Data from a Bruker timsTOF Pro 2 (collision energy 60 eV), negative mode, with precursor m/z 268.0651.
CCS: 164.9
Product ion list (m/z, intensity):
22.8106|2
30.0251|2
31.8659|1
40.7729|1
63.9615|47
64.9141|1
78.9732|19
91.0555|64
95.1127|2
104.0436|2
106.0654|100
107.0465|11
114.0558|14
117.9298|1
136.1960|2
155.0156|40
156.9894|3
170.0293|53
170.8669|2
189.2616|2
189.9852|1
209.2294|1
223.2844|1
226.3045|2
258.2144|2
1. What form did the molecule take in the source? [M-H]-
2. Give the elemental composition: C12H15NO4S
3. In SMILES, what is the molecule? c1cc(C)ccc1S(=O)(=O)N1CCC(C(=O)O)C1
